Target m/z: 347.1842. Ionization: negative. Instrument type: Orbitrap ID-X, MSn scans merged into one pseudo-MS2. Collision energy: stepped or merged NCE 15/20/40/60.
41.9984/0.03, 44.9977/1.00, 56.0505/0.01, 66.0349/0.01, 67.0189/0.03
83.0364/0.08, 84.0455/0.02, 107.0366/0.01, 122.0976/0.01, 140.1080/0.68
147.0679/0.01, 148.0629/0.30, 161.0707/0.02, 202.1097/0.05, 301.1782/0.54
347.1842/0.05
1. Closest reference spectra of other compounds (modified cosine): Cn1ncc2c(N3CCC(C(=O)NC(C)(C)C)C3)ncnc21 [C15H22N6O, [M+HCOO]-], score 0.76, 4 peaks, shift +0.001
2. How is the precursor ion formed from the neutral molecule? [M+HCOO]-
3. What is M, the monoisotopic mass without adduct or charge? 302.1855
4. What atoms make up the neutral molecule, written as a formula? C15H22N6O
5. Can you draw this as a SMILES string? Cc1cc(N2CCC(C(=O)NC(C)(C)C)C2)n2ncnc2n1
